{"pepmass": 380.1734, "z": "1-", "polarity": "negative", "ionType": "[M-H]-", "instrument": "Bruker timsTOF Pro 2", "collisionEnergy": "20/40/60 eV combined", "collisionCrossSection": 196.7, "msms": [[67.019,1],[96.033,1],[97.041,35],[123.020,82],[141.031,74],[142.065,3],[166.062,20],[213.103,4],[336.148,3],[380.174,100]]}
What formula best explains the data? C20H23N5O3. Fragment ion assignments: 336.148 C18H18N5O2-; 213.103 C13H13N2O-; 166.062 C7H8N3O2-; 123.020 C5H3N2O2-; 97.041 C4H5N2O-. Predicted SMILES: Cc1n[nH]c(C(=O)N2CCOCC2c2c(C)nn(-c3ccccc3)c2C)c1O.
